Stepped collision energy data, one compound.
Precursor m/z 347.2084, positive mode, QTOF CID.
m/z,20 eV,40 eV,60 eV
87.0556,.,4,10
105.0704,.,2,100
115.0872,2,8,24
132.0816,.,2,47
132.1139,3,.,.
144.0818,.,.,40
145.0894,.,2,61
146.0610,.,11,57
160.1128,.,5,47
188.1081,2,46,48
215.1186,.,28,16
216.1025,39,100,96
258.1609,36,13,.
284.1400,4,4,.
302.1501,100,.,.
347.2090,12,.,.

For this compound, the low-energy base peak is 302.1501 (C16H20N3O3+) and the high-energy base peak is 105.0704 (C8H9+).
ADDUCT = [M+H]+
FRAGMENTS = 302.1501 C16H20N3O3+, 258.1609 C15H20N3O+, 216.1025 C13H14NO2+, 215.1186 C13H15N2O+, 188.1081 C12H14NO+, 160.1128 C11H14N+, 146.0610 C9H8NO+, 145.0894 C10H11N+
FORMULA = C18H26N4O3
SMILES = Cc1cc(C)cc(N2CCC(C(=O)NCCNC(=O)N(C)C)C2=O)c1
